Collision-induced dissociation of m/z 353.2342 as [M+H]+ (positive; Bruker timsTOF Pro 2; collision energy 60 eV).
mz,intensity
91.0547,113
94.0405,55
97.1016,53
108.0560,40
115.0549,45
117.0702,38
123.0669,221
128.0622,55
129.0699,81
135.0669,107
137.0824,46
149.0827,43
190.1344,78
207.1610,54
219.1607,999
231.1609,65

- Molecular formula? C21H28N4O
- Compound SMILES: CC1(C)CCCN(c2ccnc(N3CC(CO)(c4ccccc4)C3)n2)C1
